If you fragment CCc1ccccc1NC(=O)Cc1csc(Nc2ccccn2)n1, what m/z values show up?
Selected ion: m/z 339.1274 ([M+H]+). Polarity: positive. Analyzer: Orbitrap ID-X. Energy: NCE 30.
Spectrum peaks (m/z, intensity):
**Major (above 30% of base peak)** 190.0432 [C9H8N3S+]
**Moderate (5-30%)** 148.0754 [C9H10NO+], 218.0383 [C10H8N3OS+], 339.1268 [C18H19N4OS+]
**Minor (below 5%)** 192.0588 [C9H10N3S+], 321.1169 [C18H17N4S+]
